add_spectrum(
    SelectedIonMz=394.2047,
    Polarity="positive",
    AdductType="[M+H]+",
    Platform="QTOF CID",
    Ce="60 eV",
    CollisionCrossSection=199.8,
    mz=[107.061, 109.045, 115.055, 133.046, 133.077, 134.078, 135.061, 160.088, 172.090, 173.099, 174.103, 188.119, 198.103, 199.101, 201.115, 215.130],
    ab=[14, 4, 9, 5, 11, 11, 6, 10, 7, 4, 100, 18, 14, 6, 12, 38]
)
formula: C22H24FN5O
smiles: Cc1cc(C)nc(-n2nc(C)c(CC(=O)NC3(c4cccc(F)c4)CC3)c2C)n1
